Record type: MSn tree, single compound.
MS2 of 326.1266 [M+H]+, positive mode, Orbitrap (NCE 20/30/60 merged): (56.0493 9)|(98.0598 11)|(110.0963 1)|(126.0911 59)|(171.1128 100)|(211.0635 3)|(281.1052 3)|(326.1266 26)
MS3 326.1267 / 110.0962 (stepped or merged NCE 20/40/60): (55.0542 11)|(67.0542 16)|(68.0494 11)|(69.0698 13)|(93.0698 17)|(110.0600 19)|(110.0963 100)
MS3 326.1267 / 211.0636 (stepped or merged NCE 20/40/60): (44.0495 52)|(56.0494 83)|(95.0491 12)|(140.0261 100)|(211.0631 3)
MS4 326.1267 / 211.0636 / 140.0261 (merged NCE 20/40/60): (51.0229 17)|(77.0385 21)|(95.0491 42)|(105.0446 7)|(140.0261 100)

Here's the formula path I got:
C15H21ClN3O3+, minus C8H9ClN2O3 gives C7H12N+
C15H21ClN3O3+, minus C5H9NO2 gives C10H12ClN2O+, minus C3H5NO gives C7H7ClN+
Q: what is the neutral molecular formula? C15H20ClN3O3. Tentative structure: C1CN(C(C)C(=O)Nc2ccccc2Cl)CCC1(O)C(N)=O.
